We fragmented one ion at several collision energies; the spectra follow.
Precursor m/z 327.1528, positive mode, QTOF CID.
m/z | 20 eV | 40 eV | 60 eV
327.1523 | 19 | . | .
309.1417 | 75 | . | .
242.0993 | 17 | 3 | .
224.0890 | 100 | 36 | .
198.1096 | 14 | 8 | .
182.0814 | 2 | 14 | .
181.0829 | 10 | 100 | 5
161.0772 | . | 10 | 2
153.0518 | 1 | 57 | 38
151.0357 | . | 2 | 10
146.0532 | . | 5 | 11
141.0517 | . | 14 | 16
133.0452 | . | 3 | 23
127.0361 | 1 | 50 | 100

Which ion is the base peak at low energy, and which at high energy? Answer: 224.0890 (C12H12F2NO+) and 127.0361 (C7H5F2+), respectively.
{"adduct": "[M+H]+", "fragments": "309.1417 C16H19F2N2O2+, 224.0890 C12H12F2NO+, 198.1096 C11H14F2N+, 182.0814 C9H12NO3+, 181.0829 C11H11F2+, 153.0518 C9H7F2+, 151.0357 C9H5F2+, 141.0517 C8H7F2+", "formula": "C16H20F2N2O3", "smiles": "CC(CNC(=O)N1CCC(c2cccc(F)c2F)CC1)C(=O)O", "name": "3-{[4-(2,3-difluorophenyl)piperidine-1-carbonyl]amino}-2-methylpropanoic acid"}
